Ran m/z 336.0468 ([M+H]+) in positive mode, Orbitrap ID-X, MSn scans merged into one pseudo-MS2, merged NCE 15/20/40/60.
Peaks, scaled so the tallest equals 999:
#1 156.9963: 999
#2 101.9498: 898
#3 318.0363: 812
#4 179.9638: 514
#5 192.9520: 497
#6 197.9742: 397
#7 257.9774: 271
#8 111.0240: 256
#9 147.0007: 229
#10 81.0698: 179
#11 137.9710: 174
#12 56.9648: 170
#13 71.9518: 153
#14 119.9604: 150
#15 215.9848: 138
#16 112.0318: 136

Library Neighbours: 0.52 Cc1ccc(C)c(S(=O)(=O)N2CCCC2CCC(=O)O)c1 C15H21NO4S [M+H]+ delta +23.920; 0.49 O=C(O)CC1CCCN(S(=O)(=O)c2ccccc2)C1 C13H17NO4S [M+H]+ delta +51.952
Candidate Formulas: C13H15ClFNO4S (+0.3 ppm), C9H5F4N7O3 (+1.6 ppm), C12H7F2N7OS (-1.7 ppm), C9H16F2NO6PS (-2.6 ppm), C14H7F6NO2 (+4.3 ppm); 48 CHNOPSFCl formulas within 5 ppm
Formula: C13H15ClFNO4S
Precursor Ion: C13H16ClFNO4S+
Fragments: 318.0363 C13H14ClFNO3S+; 192.9520 C6H3ClFO2S+; 81.0698 C6H9+
Smiles: O=C(O)CCC1CCCN1S(=O)(=O)c1cc(F)ccc1Cl
